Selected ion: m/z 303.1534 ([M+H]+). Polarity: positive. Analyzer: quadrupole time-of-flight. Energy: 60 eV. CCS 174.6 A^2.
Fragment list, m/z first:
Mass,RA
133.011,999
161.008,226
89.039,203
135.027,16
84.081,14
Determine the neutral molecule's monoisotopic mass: 302.1453
Precursor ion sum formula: C17H23N2OS+
Fragment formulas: 133.011 C8H5S+
Neutral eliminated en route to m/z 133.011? C9H18N2O
Assigned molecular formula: C17H22N2OS
How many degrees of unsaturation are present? 8
Annotated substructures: amide; secondary amine; benzene ring; piperidine; thiophene
Tentative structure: CCCN(C(=O)c1ccc2sccc2c1)C1CCNCC1
